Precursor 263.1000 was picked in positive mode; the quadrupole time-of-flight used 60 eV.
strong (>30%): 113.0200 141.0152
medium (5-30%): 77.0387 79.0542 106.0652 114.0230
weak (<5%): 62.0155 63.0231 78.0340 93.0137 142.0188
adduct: [M+H]+
formula: C14H12F2N2O
smiles: Cc1cccnc1CNC(=O)c1ccc(F)cc1F
